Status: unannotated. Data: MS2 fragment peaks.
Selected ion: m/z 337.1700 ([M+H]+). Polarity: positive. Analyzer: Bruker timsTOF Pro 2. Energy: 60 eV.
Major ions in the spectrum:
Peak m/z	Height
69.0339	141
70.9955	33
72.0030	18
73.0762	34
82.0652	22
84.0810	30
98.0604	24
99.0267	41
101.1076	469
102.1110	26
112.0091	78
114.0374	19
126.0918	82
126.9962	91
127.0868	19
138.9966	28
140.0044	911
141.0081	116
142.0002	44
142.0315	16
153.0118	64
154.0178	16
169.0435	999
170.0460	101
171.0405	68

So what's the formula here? C16H24N4O2S. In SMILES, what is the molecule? CCCc1csc(NC(=O)N2CCCN(C(=O)C3CC3)CC2)n1.
